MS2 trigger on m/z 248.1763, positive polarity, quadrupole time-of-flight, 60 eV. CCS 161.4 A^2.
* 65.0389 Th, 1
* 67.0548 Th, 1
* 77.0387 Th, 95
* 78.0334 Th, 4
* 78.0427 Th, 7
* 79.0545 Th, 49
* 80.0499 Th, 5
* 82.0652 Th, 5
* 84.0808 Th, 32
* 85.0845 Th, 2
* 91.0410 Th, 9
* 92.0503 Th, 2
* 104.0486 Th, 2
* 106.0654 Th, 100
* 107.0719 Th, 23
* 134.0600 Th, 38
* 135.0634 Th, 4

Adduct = [M+H]+
Formula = C14H21N3O
Fragments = 134.0600 C8H8NO+; 106.0654 C7H8N+; 91.0410 C6H5N+; 84.0808 C5H10N+; 82.0652 C5H8N+; 80.0499 C5H6N+; 79.0545 C6H7+; 77.0387 C6H5+
Groups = amide; secondary amine; pyridine; pyrrolidine
Smiles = CNCC1CCCN1C(=O)Cc1ccc(C)nc1
